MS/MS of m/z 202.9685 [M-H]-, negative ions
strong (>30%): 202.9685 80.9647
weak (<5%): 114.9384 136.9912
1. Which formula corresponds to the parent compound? C3H8O6S2
2. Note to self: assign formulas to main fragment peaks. 80.9647 HO3S-
3. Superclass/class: Organosulfonic acids and derivatives
4. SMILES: O=S(=O)(O)CCCS(=O)(=O)O
5. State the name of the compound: Eprodisate
6. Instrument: Orbitrap ID-X
7. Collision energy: 20% (normalized)
